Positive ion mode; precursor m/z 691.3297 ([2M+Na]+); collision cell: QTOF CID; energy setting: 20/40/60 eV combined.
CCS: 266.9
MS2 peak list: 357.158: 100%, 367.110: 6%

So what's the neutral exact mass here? 334.1693. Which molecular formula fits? C18H23FN2O3.
